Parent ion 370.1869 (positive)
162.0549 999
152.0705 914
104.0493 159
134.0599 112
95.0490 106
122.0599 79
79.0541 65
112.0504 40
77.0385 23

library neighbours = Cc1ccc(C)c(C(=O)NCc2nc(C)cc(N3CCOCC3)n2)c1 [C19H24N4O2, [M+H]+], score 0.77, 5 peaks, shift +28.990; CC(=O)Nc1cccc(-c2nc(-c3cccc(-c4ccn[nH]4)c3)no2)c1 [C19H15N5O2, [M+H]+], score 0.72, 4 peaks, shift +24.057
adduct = [M+H]+
formula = C19H23N5O3
fragments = 162.0549 C9H8NO2+, 134.0599 C8H8NO+, 122.0599 C7H8NO+, 112.0504 C4H6N3O+, 104.0493 C7H6N+, 79.0541 C6H7+
smiles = Cn1c(C2C(C3CC3)CCN2C(=O)c2cnc3c(c2)CCOC3)n[nH]c1=O
instrument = Orbitrap ID-X
collision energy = NCE 60%
